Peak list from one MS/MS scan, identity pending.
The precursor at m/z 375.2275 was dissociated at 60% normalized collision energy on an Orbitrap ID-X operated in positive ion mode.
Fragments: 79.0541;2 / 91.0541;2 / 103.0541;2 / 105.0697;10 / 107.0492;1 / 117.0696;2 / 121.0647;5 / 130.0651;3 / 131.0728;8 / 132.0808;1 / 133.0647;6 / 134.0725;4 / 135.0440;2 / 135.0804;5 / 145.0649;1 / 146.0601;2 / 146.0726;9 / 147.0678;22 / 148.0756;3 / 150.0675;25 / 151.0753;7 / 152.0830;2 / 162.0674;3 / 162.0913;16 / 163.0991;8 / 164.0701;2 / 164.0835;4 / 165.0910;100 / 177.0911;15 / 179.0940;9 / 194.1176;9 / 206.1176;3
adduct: [M+H]+
neutral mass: 374.2206
fragments: 177.0911 C11H13O2+; 165.0910 C10H13O2+; 162.0913 C10H12NO+; 150.0675 C9H10O2+; 147.0678 C9H9NO+
formula: C21H30N2O4
groups: methoxy, primary amine, benzene ring
smiles: COc1cc(CCN)c(Cc2cc(OC)c(OC)cc2CCN)cc1OC
